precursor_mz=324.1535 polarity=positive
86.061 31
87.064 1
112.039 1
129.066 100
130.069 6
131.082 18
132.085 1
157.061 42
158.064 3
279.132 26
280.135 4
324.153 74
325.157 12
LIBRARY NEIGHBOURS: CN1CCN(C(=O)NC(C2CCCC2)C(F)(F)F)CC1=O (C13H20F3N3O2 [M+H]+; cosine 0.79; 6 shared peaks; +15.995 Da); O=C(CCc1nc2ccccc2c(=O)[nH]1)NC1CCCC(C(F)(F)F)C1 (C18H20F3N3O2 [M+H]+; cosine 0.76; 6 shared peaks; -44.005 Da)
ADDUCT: [M+H]+
FORMULA: C13H20F3N3O3
PRECURSOR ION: C13H21F3N3O3+
NEUTRAL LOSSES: CH3NO (formamide (or NH3 + CO)) to 279.132
GROUPS: amide, urea, morpholine, trifluoromethyl
SMILES: NC(=O)C1CN(C(=O)NC(C2CCCC2)C(F)(F)F)CCO1
INSTRUMENT: Bruker timsTOF Pro 2
COLLISION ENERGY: 20 eV
CCS: 168.5
